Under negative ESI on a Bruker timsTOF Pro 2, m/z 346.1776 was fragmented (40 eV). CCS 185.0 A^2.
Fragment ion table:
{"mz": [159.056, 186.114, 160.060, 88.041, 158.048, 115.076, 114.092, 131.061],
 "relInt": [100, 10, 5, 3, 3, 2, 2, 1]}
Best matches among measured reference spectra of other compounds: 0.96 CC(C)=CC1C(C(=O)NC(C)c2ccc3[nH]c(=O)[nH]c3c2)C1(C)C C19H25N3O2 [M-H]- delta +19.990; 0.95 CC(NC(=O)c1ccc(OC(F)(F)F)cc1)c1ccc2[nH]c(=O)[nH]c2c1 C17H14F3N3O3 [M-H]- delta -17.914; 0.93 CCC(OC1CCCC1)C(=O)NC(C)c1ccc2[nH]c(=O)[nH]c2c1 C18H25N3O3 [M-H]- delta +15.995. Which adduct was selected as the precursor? [M-H]-. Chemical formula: C18H25N3O4. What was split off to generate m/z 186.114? C9H8N2O. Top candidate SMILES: CC(OCC1CCCCO1)C(=O)NC(C)c1ccc2[nH]c(=O)[nH]c2c1.
